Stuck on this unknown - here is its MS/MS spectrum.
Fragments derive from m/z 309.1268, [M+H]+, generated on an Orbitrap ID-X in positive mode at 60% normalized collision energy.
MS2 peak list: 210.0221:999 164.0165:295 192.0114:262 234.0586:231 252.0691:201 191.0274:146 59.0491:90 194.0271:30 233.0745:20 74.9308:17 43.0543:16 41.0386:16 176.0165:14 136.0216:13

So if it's [M+H]+, the molecule itself is 309.1268 - 1.0073 = 308.1195 Da.
formula_candidates=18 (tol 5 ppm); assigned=C15H20N2O3S; error=+0.2 ppm; rdbe=7
Consistent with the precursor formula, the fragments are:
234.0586 C12H12NO2S+, loss of C3H9NO
192.0114 C9H6NO2S+, loss of C6H15NO
191.0274 C9H7N2OS+, loss of C6H14O2
164.0165 C8H6NOS+, loss of C7H15NO2
59.0491 C3H7O+, loss of C12H14N2O2S
Compound: N-(2-METHOXYETHYL)-2-METHYL-4-OXO-5-PROPYL-4H,5H-THIENO[3,2-C]PYRIDINE-3-CARBOXAMIDE. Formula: C15H20N2O3S. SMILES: CCCn1ccc2sc(C)c(C(=O)NCCOC)c2c1=O.
